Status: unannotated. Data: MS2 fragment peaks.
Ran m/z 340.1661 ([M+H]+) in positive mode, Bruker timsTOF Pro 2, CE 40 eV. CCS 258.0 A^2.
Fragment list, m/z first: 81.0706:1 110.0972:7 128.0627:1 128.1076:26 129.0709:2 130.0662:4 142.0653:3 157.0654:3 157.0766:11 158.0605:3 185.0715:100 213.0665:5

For [M+H]+ the neutral molecule weighs 340.1661 - 1.0073 = 339.1588.
Filtering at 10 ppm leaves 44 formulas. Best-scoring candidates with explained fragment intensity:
C12H21N9OS -0.5 ppm, 100%
C19H21N3O3 +1.6 ppm, 100%
C9H19F2N9O3 +2.7 ppm, 98%
C13H22N7O2P +4.6 ppm, 97%
Result: C19H21N3O3 (+1.6 ppm, RDBE 11). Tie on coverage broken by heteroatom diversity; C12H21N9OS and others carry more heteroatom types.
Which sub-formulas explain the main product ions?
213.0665 C12H9N2O2+, loss of C7H13NO
185.0715 C11H9N2O+, loss of C8H13NO2
157.0766 C10H9N2+, loss of C9H13NO3
128.1076 C7H14NO+, loss of C12H8N2O2
110.0972 C7H12N+, loss of C12H10N2O3
Here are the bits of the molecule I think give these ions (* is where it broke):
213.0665 *C(=O)Cn1nc(-c2ccccc2)ccc1=O
185.0715 *Cn1nc(-c2ccccc2)ccc1=O
128.1076 *N1CC2CCC(O)C2C1
110.0972 *C1CCC2CN(*)CC12
We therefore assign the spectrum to O=C(Cn1nc(-c2ccccc2)ccc1=O)N1CC2CCC(O)C2C1, a compound of formula C19H21N3O3.
